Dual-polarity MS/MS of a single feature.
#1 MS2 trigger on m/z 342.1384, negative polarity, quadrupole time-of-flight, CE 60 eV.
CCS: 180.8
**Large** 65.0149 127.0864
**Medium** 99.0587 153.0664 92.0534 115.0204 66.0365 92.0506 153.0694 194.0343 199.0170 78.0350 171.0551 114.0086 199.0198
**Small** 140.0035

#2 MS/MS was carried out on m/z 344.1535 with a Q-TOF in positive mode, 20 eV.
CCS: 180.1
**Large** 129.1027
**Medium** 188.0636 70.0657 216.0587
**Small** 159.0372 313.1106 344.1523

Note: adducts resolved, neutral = 343.1457 from 342.1384 as [M-H]-; 343.1462 from 344.1535 as [M+H]+.
{"formula": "C14H19F2N5O3", "fragments": "from the [M-H]- precursor, 153.0664 C7H9N2O2-; 127.0864 C6H11N2O-; 92.0506 C6H6N-; 78.0350 C5H4N-; 65.0149 C3HN2-", "smiles": "CNC(=O)C1CCCN1C(=O)CNC(=O)c1cc(C(F)F)n(C)n1"}
